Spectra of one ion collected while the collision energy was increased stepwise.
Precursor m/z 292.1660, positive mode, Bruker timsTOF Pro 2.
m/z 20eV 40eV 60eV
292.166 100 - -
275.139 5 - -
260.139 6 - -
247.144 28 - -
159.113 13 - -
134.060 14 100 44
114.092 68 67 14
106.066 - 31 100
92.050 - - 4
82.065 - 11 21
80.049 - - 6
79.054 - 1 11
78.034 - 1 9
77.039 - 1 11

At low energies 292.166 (C15H22N3O3+) dominates the spectrum; 106.066 (C7H8N+) does so at high energies.
So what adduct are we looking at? [M+H]+
What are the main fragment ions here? 247.144 C14H19N2O2+, 159.113 C7H15N2O2+, 134.060 C8H8NO+, 114.092 C6H12NO+, 106.066 C7H8N+, 82.065 C5H8N+, 79.054 C6H7+, 77.039 C6H5+
What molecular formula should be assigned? C15H21N3O3
What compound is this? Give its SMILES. COCC1(C(N)=O)CCCN1C(=O)Cc1cccnc1C
